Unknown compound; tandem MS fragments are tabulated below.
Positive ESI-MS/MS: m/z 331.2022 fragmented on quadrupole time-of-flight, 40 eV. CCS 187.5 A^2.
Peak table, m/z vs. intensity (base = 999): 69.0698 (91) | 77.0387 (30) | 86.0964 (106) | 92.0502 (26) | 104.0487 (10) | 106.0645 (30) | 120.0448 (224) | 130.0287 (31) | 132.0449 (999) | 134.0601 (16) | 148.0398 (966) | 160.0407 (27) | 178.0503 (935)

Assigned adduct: [M+H]+. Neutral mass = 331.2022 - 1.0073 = 330.1949 Da.
Neutral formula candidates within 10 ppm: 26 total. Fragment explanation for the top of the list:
C12H26N8OS -0.3 ppm, 15%
C19H26N2O3 +1.8 ppm, 97%
C17H28F2N2S +2.4 ppm, 34%
C12H23FN8O2 +6.4 ppm, 15%
C15H22N8O +9.9 ppm, 43%
m/z 178.0503: C9H8NO3+ (C19H26N2O3); unassigned (C15H22N8O).
Taking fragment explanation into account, C19H26N2O3 ranks highest (+1.8 ppm; RDBE 8).
Here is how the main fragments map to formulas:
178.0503 C9H8NO3+, loss of C10H19N
148.0398 C8H6NO2+, loss of C11H21NO
132.0449 C8H6NO+, loss of C11H21NO2
130.0287 C8H4NO+, loss of C11H23NO2
120.0448 C7H6NO+, loss of C12H21NO2
106.0645 C7H8N+, loss of C12H19NO3
86.0964 C5H12N+, loss of C14H15NO3
69.0698 C5H9+, loss of C14H18N2O3
Correct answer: O=C(COC1CCCC1)Nc1ccccc1C(=O)NC1CCCC1 with formula C19H26N2O3
